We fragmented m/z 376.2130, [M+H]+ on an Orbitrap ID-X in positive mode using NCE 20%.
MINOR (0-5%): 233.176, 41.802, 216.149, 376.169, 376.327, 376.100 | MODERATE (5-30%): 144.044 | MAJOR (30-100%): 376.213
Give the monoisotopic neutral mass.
375.2059
Candidate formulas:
C22H25N5O (-0.5 ppm), C14H29N7O3S (+1.2 ppm), C10H28F2N9O2P (-3.8 ppm), C11H28ClF2N9O (-4.3 ppm); 22 CHNOPSFCl formulas within 5 ppm
Determine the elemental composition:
C22H25N5O
Can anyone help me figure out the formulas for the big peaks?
144.044 C9H6NO+
Tentative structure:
O=C(NC1CCN(c2cc3c(nn2)CCCC3)CC1)c1cccc2[nH]ccc12
